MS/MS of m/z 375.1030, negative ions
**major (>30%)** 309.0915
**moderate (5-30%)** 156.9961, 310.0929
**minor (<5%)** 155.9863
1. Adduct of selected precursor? [M+HCOO]-
2. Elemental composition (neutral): C14H19FN2O4S
3. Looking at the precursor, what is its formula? C15H20FN2O6S-
4. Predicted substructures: amide; alcohol; sulfonamide; benzene ring; piperidine; aryl fluoride
5. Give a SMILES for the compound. CNC(=O)CC1(O)CCCN(S(=O)(=O)c2ccccc2F)C1
6. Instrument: Bruker timsTOF Pro 2
7. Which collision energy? 20 eV
8. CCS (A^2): 176.1
